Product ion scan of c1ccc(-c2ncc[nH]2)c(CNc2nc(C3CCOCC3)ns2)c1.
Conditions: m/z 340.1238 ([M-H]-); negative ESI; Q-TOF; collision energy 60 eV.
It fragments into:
major [over 30%]: 142.0328 / 143.0609 [C9H7N2-] / 155.0612 [C10H7N2-]
moderate [5 to 30%]: 112.0221 / 141.0448 [C9H5N2-] / 184.0554 [C7H10N3OS-] / 197.0833
minor [up to 5%]: 160.0211 / 168.0567
Ion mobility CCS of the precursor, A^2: 185.1
